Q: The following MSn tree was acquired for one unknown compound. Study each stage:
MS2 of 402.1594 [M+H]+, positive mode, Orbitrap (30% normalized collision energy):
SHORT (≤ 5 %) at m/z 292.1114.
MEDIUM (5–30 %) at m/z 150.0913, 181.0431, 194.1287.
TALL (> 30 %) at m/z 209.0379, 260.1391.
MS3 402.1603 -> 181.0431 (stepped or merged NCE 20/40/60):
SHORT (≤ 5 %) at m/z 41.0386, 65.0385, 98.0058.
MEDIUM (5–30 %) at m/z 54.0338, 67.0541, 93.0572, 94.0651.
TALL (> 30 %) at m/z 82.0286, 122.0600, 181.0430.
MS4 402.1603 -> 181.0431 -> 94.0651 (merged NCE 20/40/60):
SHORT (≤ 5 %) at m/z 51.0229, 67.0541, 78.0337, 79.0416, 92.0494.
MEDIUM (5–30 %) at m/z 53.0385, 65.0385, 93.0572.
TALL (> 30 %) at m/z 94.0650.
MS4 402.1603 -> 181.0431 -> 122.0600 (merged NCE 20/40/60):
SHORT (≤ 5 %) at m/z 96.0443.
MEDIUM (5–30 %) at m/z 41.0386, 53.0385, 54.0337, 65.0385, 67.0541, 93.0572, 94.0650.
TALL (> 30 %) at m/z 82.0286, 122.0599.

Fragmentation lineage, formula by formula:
C19H24N5O3S+ -(C11H15N3O2)-> C8H9N2OS+ -(C2HNOS)-> C6H8N+
C19H24N5O3S+ -(C11H15N3O2)-> C8H9N2OS+ -(CHNS)-> C7H8NO+
formula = C19H23N5O3S
smiles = c1cc(OCC2CCN(C(=O)CC3CSc4ncc(C)c(=O)n43)C2)nnc1C
